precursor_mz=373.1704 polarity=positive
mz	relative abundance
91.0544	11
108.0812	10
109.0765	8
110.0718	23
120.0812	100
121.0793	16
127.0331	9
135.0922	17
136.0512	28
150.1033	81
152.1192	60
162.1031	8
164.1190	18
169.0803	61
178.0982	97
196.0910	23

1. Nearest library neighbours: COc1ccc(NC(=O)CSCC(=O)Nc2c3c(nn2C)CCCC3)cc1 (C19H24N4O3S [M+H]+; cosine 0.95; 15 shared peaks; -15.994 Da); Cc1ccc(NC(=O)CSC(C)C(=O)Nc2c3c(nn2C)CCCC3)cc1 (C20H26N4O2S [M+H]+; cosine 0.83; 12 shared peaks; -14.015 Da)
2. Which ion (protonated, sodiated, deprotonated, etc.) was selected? [M+H]+
3. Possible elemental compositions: C14H28O11 (-0.1 ppm), C19H24N4O2S (+3.0 ppm), C12H24F3N6O2P (-5.2 ppm), C12H29N4O5PS (+9.4 ppm), C17H23F3N4S (+9.6 ppm); 83 CHNOPSFCl formulas within 10 ppm
4. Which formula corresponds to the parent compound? C19H24N4O2S
5. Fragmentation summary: 178.0982 C9H12N3O+, 150.1033 C8H12N3+, 120.0812 C8H10N+
6. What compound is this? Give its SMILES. O=C(CSCC(=O)Nc1cccc(C)c1)Nc1c2c(nn1C)CCCC2
7. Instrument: Bruker timsTOF Pro 2
8. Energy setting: 60 eV
